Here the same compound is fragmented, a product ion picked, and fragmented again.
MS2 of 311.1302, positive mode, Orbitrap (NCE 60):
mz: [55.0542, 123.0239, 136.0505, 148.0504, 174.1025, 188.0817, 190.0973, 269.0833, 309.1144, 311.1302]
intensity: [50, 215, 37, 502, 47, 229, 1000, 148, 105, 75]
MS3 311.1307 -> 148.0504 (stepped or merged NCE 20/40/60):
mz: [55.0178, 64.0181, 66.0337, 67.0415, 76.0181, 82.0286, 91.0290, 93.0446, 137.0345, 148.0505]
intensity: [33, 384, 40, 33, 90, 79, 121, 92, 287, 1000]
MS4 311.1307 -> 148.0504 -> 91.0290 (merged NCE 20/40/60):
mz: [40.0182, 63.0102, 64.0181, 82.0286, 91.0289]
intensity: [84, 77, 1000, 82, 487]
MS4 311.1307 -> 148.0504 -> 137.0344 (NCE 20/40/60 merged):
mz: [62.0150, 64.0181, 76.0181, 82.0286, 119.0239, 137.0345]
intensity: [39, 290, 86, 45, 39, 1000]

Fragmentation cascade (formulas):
C17H16FN4O+ -(C10H10FN)-> C7H6N3O+ -(C2H3NO)-> C5H3N2+
Identify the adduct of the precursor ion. [M+H]+
Elemental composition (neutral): C17H15FN4O
What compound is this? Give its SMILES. Fc1ccccc1-c1nc(-c2ccnc(N3CCCC3)c2)no1
What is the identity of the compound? 4-[5-(2-FLUOROPHENYL)-1,2,4-OXADIAZOL-3-YL]-2-(PYRROLIDIN-1-YL)PYRIDINE
